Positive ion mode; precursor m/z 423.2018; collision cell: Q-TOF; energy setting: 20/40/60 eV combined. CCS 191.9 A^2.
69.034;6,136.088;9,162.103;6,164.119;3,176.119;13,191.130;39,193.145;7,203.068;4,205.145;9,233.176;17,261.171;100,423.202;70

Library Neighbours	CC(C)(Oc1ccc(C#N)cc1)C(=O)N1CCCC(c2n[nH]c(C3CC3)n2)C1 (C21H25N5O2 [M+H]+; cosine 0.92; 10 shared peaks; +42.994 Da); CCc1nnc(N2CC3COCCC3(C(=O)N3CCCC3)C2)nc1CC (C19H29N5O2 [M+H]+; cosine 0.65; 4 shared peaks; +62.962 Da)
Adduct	[M+H]+
Formula	C21H25F3N4O2
Fragments	261.171 C14H21N4O+, 233.176 C13H21N4+, 205.145 C11H17N4+, 203.068 C10H10F3O+, 193.145 C10H17N4+, 176.119 C10H14N3+, 69.034 C4H5O+
Groups	amide; benzene ring; piperidine; trifluoromethyl
Smiles	CC(C)(Oc1ccc(C(F)(F)F)cc1)C(=O)N1CCCC(c2n[nH]c(C3CC3)n2)C1
